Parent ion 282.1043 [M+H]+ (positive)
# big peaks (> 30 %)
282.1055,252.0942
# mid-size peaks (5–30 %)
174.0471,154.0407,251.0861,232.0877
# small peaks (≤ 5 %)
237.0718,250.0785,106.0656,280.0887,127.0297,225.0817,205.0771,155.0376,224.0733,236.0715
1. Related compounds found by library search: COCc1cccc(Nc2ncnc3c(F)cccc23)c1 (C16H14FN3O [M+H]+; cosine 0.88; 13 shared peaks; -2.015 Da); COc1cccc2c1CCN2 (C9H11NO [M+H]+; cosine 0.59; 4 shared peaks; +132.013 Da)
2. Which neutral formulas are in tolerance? C16H12FN3O (+2.1 ppm), C14H17FNO2P (-3.8 ppm), C11H18F2NO3P (-7.9 ppm); 25 CHNOPSFCl formulas within 10 ppm
3. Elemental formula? C16H12FN3O
4. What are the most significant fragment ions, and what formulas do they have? 252.0942 C15H11FN3+, 251.0861 C15H10FN3+, 250.0785 C15H9FN3+, 106.0656 C7H8N+
5. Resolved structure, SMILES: Fc1cccc2c(Nc3ccc4c(c3)COC4)ncnc12
6. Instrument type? Bruker timsTOF Pro 2
7. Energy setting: stepped 20/40/60 eV
8. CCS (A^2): 165.6
